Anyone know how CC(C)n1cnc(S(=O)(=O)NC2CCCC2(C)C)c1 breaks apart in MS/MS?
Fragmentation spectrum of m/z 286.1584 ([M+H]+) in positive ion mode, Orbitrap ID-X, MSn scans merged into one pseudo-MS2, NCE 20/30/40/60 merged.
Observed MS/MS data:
40.0182 2 C2H2N+
41.0386 5 C3H5+
43.0542 5 C3H7+
55.0541 36 C4H7+
59.9902 6 CH2NS+
67.0290 9 C3H3N2+
70.0650 8 C4H8N+
87.0010 2 C2H3N2S+
95.0351 2
97.1010 19 C7H13+
109.0759 2 C6H9N2+
148.0174 12 C3H6N3O2S+
190.0645 78 C6H12N3O2S+
191.0485 100
286.1585 20 C13H24N3O2S+
